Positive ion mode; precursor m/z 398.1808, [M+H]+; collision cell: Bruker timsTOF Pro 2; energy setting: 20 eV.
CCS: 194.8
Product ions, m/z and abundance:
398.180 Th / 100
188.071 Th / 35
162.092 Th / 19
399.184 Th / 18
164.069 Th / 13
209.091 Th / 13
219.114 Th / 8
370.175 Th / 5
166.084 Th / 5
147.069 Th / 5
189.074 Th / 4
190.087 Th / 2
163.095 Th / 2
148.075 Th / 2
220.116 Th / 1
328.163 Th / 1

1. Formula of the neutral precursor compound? C18H22F3N5O2
2. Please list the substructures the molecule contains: amide; methoxy; tertiary amine; benzene ring; pyrrolidine; trifluoromethyl
3. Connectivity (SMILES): COc1ccc(-n2nnc(C(=O)NCC3CCN(CC(F)(F)F)C3)c2C)cc1
